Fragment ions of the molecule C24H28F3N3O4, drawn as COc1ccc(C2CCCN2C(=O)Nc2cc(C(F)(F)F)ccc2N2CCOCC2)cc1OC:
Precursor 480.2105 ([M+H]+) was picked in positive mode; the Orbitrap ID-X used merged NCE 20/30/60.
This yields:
Intense (above 30% of base peak) at m/z 208.133; 187.048; 273.085; 191.107; 229.058.
Moderate (5-30%) at m/z 160.088; 165.055; 201.063; 176.083.
Faint (below 5%) at m/z 121.065; 149.060; 159.080; 247.105; 203.079; 137.060; 256.103; 70.065; 145.065.
